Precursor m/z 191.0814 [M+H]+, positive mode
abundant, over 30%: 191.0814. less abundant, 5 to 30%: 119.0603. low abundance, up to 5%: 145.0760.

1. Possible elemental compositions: C10H10N2O2 (-0.5 ppm), C5H11ClN6 (+4.0 ppm)
2. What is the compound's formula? C10H10N2O2
3. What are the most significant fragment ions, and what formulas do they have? 119.0603 C7H7N2+
4. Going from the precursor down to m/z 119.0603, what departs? C3H4O2
5. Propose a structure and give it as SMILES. CC(C(=O)O)n1cnc2ccccc21
6. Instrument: Orbitrap ID-X
7. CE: 20% (normalized)
